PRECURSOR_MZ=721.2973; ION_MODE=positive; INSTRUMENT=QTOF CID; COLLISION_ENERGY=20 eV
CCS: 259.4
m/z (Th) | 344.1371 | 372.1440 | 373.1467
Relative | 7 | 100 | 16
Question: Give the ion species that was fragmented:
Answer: [2M+Na]+
Question: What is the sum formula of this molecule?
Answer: C19H19N5O2
Question: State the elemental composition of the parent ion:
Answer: C38H38N10NaO4+
Question: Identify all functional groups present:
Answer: amide; methoxy; benzene ring
Question: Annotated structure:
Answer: COc1ccc2c(c1)CCN2C(=O)C(C)n1nnc(-c2ccccc2)n1
Question: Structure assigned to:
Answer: 1-(5-methoxy-2,3-dihydro-1H-indol-1-yl)-2-(5-phenyl-2H-1,2,3,4-tetrazol-2-yl)propan-1-one
